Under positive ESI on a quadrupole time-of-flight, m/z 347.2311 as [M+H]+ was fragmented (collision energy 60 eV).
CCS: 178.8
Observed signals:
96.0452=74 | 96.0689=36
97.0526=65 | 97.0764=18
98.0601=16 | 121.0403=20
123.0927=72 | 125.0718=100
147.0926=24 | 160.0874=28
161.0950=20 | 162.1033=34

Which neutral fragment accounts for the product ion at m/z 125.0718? C10H18N6
Chemical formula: C16H26N8O
Can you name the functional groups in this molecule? lactam; secondary amine; pyrazole
Predicted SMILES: c1(C)c(C2C(NCc3nnnn3CCC)CC(=O)N2C)c(C)nn1C
